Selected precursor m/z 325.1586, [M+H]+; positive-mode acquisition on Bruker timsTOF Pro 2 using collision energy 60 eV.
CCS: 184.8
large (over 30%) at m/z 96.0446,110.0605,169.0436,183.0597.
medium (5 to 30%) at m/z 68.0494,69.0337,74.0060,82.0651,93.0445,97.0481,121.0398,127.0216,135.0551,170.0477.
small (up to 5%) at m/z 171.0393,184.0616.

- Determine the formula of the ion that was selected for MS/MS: C16H25N2O3S+
- Assign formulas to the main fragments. 183.0597 C8H11N2OS+; 169.0436 C7H9N2OS+; 135.0551 C7H7N2O+; 121.0398 C6H5N2O+; 93.0445 C5H5N2+; 69.0337 C4H5O+
- Which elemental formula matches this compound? C16H24N2O3S
- Can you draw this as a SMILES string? CSc1nc(C)c(CCC(=O)OC2CCCCCC2)c(=O)[nH]1
- Title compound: cycloheptyl 3-[4-methyl-2-(methylsulfanyl)-6-oxo-1,6-dihydropyrimidin-5-yl]propanoate
